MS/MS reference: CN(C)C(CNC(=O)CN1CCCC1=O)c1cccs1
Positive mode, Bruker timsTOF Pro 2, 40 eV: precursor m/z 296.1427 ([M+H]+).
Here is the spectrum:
69.033 2 C4H5O+
70.065 8 C4H8N+
98.060 100 C5H8NO+
126.056 8 C6H8NO2+
